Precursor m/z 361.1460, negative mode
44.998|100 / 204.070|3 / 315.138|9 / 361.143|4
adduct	[M]-
neutral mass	361.1460
candidate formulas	C18H23N3O3S (-1.6 ppm), C18H20F5NO (-2.9 ppm), C19H24NO4P (+3.2 ppm), C12H28ClN3O5S (+4.5 ppm); 39 CHNOPSFCl formulas within 5 ppm
formula	C18H23N3O3S
instrument	Orbitrap ID-X
collision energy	15% (normalized)
